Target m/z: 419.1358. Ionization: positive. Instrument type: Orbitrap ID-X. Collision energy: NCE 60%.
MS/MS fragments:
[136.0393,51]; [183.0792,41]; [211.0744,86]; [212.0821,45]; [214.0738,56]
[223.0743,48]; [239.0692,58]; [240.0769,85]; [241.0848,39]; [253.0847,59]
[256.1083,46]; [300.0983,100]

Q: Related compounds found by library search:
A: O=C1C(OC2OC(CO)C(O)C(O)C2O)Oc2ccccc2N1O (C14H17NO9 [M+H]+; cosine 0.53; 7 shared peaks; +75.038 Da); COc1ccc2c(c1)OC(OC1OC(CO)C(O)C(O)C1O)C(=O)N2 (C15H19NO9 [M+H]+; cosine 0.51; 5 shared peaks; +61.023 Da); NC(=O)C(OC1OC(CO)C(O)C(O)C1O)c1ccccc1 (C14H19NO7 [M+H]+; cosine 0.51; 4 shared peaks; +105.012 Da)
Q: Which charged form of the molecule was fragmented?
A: [M+H]+
Q: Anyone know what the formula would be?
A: C22H18N4O5
Q: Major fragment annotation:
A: 256.1083 C14H14N3O2+; 240.0769 C13H10N3O2+; 212.0821 C12H10N3O+; 136.0393 C7H6NO2+
Q: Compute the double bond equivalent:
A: 16
Q: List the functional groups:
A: amide, methoxy, benzene ring, pyrazole, pyrimidine
Q: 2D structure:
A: COc1ccc(-c2ccnc3cc(C(=O)Nc4ccc5c(c4)OCO5)nn23)cc1OC
Q: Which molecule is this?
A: N-(2H-1,3-BENZODIOXOL-5-YL)-7-(3,4-DIMETHOXYPHENYL)PYRAZOLO[1,5-A]PYRIMIDINE-2-CARBOXAMIDE
